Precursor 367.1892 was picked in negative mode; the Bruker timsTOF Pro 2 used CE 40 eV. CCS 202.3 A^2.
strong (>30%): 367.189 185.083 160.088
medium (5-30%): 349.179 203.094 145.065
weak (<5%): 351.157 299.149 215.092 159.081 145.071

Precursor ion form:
[M-H]-
Deduce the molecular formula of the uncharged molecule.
C19H24N6O2
In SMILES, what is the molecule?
CN(C)c1nc2cc(C(=O)NC3CC(Cn4cccn4)CC3O)ccc2[nH]1
